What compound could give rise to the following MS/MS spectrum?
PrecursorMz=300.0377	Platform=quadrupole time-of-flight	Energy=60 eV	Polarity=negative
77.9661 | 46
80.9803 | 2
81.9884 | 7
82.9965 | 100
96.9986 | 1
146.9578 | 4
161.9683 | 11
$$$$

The [M-H]- assignment implies a neutral mass of 300.0377 + 1.0073 = 301.0450 Da.
Formula: C12H15NO4S2, +2.4 ppm, RDBE 6 (one of 53 candidates at 10 ppm).
Fragment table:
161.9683 C4H4NO2S2-, loss of C8H10O2
146.9578 C4H3O2S2-, loss of C8H11NO2
82.9965 C4H3S-, loss of C8H11NO4S
81.9884 C4H2S-, loss of C8H12NO4S
77.9661 NO2S-, loss of C12H14O2S
Answer: C12H15NO4S2, O=C(O)C1CC12CCN(S(=O)(=O)c1cccs1)CC2
Exact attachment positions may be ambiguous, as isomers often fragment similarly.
